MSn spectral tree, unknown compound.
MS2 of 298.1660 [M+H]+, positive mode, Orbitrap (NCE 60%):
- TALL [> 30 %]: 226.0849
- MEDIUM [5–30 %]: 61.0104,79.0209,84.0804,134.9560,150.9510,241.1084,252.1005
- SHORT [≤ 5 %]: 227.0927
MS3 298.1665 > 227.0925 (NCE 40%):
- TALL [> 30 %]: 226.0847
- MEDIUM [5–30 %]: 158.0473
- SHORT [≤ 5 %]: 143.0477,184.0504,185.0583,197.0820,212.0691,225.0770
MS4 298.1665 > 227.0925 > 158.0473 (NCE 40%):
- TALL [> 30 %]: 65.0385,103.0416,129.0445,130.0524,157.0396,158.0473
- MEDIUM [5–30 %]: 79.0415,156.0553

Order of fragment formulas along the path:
C16H20N5O+ -(C4H9N)-> C12H11N4O+
Q: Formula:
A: C16H19N5O
Q: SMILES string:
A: c1ccc2c(c1)Oc1nnc(N3CCN(C)CC3)cc1N2C
Q: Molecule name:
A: Pipofezine
